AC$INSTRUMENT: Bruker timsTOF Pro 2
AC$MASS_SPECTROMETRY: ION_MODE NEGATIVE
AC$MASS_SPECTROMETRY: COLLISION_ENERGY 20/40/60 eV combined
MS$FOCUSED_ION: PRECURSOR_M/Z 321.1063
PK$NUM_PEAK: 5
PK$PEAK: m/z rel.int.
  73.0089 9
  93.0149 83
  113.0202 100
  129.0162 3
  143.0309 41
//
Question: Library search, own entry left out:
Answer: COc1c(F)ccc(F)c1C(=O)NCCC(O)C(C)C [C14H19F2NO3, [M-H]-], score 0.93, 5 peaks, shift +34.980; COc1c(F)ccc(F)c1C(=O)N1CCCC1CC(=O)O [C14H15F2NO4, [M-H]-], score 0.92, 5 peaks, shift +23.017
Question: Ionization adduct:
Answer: [M-H]-
Question: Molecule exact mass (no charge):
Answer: 322.1129
Question: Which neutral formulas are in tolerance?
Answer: C16H16F2N2O3 (+2.1 ppm), C13H23ClF4S (-2.9 ppm), C12H20F5O2P (+4.6 ppm), C9H21F3N4OS2 (+8.3 ppm); 60 CHNOPSFCl formulas within 10 ppm
Question: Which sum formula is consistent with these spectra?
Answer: C16H16F2N2O3
Question: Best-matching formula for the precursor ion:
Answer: C16H15F2N2O3-
Question: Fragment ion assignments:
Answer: 143.0309 C7H5F2O-, 129.0162 C6H3F2O-, 113.0202 C6H3F2-, 93.0149 C6H2F-, 73.0089 C6H-
Question: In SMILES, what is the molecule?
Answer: CCOc1cc(CNC(=O)c2c(F)ccc(F)c2OC)ccn1
